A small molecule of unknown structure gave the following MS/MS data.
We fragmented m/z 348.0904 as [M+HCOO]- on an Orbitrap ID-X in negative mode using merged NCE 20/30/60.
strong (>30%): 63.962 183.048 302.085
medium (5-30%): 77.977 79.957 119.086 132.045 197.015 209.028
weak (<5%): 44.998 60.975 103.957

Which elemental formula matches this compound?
C16H17NO3S
Report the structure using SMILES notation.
Cc1ccc(CS(=O)(=O)CC(=O)Nc2ccccc2)cc1
Name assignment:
2-[(4-methylbenzyl)sulfonyl]-N-phenylacetamide
